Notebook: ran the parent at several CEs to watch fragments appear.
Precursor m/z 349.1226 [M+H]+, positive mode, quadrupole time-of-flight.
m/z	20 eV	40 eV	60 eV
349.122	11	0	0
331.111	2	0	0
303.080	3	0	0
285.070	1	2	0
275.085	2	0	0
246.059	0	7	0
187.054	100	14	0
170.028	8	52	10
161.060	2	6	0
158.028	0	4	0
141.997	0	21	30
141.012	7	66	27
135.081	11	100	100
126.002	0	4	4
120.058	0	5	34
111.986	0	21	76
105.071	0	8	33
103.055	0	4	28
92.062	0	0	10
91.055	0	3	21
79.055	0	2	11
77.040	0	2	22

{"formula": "C17H20N2O4S", "smiles": "C(=O)(OCC)c1csc(CNC(=O)Cc2ccc(C)c(OC)c2)n1", "name": "ethyl 2-{[2-(3-methoxy-4-methylphenyl)acetamido]methyl}-1,3-thiazole-4-carboxylate"}
